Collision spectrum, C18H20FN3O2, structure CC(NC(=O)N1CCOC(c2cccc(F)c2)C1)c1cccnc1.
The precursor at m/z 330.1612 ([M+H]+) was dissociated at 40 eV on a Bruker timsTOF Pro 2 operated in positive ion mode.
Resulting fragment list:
strong (>30%): 149.071 [C8H9N2O+]
medium (5-30%): 106.061 134.048 [C7H6N2O+] 182.099 [C10H13FNO+]
weak (<5%): 79.042 [C5H5N+] 107.073 [C7H9N+]
Collision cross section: 173.3
